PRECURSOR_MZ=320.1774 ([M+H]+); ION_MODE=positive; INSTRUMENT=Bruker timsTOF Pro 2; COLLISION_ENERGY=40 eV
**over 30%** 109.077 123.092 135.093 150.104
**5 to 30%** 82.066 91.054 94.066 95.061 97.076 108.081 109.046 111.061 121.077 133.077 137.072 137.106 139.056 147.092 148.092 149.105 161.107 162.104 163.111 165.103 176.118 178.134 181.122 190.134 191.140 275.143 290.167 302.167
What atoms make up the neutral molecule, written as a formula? C17H22FN3O2. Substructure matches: secondary amine; benzene ring; pyrazole; aryl fluoride. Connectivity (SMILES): Cc1c(C2OCCC2NCCOc2cccc(F)c2)cnn1C.
